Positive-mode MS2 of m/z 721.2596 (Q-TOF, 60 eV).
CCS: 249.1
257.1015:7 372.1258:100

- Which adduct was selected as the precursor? [2M+Na]+
- Composition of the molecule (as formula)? C16H17F2N5O2
- How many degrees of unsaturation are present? 10
